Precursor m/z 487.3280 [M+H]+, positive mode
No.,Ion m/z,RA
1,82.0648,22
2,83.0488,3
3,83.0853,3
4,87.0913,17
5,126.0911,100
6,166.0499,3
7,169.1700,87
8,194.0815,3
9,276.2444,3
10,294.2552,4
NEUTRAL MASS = 486.3206
FORMULA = C27H42N4O4
RDBE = 9
SMILES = CCOC(=O)c1c(C)[nH]c(C(=O)N2CCC(CC(=O)N3CCN(C4CCCCC4)CC3)CC2)c1C
INSTRUMENT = Orbitrap ID-X
COLLISION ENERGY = 60% (normalized)
